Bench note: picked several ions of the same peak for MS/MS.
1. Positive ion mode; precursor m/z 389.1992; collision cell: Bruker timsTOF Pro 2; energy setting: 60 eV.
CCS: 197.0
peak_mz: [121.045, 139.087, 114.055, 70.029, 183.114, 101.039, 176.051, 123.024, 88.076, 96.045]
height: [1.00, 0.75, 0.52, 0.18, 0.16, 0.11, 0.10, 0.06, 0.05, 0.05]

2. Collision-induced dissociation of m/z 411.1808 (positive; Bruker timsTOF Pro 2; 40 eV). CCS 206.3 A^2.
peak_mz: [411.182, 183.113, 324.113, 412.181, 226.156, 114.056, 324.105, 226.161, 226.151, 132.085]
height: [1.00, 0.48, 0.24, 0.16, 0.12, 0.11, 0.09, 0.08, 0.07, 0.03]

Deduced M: 388.1919 from 389.1992 as [M+H]+, 388.1916 from 411.1808 as [M+Na]+.
{"formula": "C20H25FN4O3", "fragments": "from the [M+H]+ precursor, 176.051 C10H7FNO+, 139.087 C7H11N2O+, 114.055 C5H8NO2+, 88.076 C4H10NO+, 70.029 C3H4NO+", "smiles": "N(C(=O)N1CCOCC1)C1CCN(Cc2ncc(-c3cccc(F)c3)o2)CC1"}
